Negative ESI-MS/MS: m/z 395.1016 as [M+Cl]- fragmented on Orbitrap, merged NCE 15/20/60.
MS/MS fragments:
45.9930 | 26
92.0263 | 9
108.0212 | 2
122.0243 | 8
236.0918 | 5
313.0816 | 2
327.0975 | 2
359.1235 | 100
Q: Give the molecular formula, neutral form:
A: C18H20N2O6
Q: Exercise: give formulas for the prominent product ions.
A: 359.1235 C18H19N2O6-; 236.0918 C12H14NO4-; 122.0243 C6H4NO2-; 45.9930 NO2-
Q: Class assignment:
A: Pyridines and derivatives / Hydropyridines
Q: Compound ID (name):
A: nitrendipine
Q: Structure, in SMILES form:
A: CCOC(=O)C1=C(C)NC(C)=C(C(=O)OC)C1c1cccc([N+](=O)[O-])c1
